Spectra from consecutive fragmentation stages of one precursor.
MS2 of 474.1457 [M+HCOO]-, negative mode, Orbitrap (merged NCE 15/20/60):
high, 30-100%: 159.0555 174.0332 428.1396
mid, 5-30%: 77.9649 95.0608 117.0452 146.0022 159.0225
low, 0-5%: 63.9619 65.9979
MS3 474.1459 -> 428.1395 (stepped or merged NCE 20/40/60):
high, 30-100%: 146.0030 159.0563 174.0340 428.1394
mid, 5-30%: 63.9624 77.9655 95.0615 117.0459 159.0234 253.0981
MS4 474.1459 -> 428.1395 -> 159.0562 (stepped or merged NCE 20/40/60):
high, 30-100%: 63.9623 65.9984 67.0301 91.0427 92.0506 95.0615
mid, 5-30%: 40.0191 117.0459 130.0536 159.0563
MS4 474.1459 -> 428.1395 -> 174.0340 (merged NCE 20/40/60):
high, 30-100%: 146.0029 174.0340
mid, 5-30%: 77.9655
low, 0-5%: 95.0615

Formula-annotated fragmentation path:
C21H24N5O6S- -(CH2O2)-> C20H22N5O4S- -(C11H15N3O3S)-> C9H7N2O-
C21H24N5O6S- -(CH2O2)-> C20H22N5O4S- -(C15H14N2O2)-> C5H8N3O2S-
{"formula": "C20H23N5O4S", "name": "1-[(1-ETHYL-1H-IMIDAZOL-4-YL)SULFONYL]-N-[3-(1,2-OXAZOL-5-YL)PHENYL]PIPERIDINE-4-CARBOXAMIDE", "smiles": "CCn1cnc(S(=O)(=O)N2CCC(C(=O)Nc3cccc(-c4ccno4)c3)CC2)c1"}
